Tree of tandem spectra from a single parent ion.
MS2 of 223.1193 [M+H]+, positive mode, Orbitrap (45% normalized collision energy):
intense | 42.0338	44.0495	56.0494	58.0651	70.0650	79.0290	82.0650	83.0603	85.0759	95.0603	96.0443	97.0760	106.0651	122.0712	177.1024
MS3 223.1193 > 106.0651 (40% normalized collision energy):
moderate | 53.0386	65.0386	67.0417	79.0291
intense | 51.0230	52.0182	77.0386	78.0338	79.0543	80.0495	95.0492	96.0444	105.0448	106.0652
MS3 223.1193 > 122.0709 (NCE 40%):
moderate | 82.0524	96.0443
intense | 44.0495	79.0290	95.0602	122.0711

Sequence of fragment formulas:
C10H15N4O2+ -(C4H7NO2)-> C6H8N3+
1. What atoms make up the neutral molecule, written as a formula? C10H14N4O2
2. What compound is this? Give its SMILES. CN1CCN(c2ccc(C(=O)O)nn2)CC1
